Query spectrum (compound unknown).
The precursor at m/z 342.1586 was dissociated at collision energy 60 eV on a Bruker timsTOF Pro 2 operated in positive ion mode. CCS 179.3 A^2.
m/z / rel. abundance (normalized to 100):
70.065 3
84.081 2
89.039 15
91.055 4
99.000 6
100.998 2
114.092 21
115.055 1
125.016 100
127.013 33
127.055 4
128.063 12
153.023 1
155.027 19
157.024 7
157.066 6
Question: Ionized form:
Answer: [M+H]+
Question: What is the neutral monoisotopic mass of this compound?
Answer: 341.1506
Question: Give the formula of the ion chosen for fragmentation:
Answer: C16H25ClN3O3+
Question: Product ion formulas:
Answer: 155.027 C8H8ClO+, 125.016 C7H6Cl+, 114.092 C6H12NO+, 99.000 C5H4Cl+, 91.055 C7H7+, 89.039 C7H5+, 70.065 C4H8N+
Question: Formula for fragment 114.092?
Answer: C6H12NO+
Question: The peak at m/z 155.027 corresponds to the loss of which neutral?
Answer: C8H17N3O2
Question: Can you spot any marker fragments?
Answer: 125.016 = chlorobenzyl; 91.055 = benzyl/tropylium
Question: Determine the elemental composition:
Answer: C16H24ClN3O3
Question: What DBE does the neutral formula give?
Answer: 6
Question: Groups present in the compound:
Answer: methoxy, tertiary amine, urea, benzene ring, morpholine, aryl chloride
Question: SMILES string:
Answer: COc1cc(Cl)ccc1CNC(=O)N(C)CCN1CCOCC1
